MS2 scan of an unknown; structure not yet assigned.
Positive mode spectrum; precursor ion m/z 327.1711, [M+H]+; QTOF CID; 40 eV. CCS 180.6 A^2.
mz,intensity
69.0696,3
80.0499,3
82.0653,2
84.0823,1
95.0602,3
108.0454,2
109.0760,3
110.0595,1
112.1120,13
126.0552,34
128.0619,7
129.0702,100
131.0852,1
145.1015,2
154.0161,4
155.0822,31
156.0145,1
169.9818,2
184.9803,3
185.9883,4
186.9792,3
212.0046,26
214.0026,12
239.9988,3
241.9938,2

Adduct [M+H]+ -> M = 327.1711 - 1.0073 = 326.1638 Da
How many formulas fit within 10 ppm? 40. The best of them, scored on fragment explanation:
C19H22N2O3 +2.4 ppm, 79%
C14H23ClN6O +5.0 ppm, 79%
C13H23N6O2P +5.6 ppm, 79%
C12H19FN8O2 +7.1 ppm, 79%
C14H20F2N6O -8.7 ppm, 79%
Tied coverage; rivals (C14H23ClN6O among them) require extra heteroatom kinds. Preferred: C19H22N2O3, +2.4 ppm, RDBE 10.
Fragments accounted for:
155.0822 C7H11N2O2+, loss of C12H12O
129.0702 C10H9+, loss of C9H14N2O3
128.0619 C10H8+, loss of C9H15N2O3
126.0552 C6H8NO2+, loss of C13H15NO
112.1120 C7H14N+, loss of C12H9NO3
Structural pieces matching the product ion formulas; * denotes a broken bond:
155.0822 *N1CC(c2cc(CO)on2)C1
129.0702 *C1CCc2ccccc2C1
Output: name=1-{3-[5-(hydroxymethyl)-1,2-oxazol-3-yl]azetidin-1-yl}-2-(1,2,3,4-tetrahydronaphthalen-2-yl)ethan-1-one; formula=C19H22N2O3; smiles=O=C(CC1CCc2ccccc2C1)N1CC(c2cc(CO)on2)C1
